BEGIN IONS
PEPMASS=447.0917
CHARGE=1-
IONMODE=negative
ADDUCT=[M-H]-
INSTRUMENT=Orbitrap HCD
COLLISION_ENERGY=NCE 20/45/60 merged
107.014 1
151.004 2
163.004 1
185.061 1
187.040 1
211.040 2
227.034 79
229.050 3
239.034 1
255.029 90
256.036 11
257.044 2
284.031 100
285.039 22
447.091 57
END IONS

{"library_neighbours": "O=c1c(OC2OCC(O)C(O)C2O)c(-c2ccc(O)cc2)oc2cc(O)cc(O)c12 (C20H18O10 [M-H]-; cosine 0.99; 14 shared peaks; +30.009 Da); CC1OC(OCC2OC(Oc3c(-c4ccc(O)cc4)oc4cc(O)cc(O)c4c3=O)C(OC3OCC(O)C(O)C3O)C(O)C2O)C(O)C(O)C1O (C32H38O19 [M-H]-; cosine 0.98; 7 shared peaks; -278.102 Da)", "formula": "C21H20O11", "fragments": "285.039 C15H9O6-; 284.031 C15H8O6-; 255.029 C14H7O5-", "neutral_losses": "C6H10O5 (an anhydrohexose) to 285.039", "class": "Flavonoid glycosides", "smiles": "O=c1c(OC2OC(CO)C(O)C(O)C2O)c(-c2ccc(O)cc2)oc2cc(O)cc(O)c12", "reported_from": "Camellia sinensis, Phaseolus vulgaris, Ginkgo biloba, Humulus lupulus, among others"}
